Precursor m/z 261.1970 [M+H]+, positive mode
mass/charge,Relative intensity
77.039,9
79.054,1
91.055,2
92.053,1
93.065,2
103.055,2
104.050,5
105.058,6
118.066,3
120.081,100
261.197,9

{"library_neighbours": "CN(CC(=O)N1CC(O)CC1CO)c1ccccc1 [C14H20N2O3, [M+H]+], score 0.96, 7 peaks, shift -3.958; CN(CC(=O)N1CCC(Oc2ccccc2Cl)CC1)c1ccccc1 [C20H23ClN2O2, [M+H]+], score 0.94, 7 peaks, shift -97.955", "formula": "C16H24N2O", "smiles": "CN(CC(=O)NC1CCCCCC1)c1ccccc1", "instrument": "Bruker timsTOF Pro 2", "collision_energy": "stepped 20/40/60 eV", "ccs": "169.9"}
